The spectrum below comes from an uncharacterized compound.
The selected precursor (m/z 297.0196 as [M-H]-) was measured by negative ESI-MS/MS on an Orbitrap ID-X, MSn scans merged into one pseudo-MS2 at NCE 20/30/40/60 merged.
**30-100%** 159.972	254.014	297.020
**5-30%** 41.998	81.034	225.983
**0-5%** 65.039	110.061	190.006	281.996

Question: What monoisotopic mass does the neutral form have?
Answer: 298.0276
Question: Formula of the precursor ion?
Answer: C13H11Cl2N2O2-
Question: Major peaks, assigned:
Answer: 254.014 C12H10Cl2NO-, 159.972 C6H4Cl2N-, 41.998 CNO-
Question: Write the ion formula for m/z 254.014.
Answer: C12H10Cl2NO-
Question: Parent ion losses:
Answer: CHNO (isocyanic acid) to 254.014
Question: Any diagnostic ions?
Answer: 41.998 = cyanate
Question: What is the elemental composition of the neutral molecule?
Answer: C13H12Cl2N2O2
Question: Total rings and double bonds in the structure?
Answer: 8
Question: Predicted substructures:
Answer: imide, urea, benzene ring, aryl chloride
Question: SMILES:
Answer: CC1(C2CC2)NC(=O)N(c2cc(Cl)cc(Cl)c2)C1=O
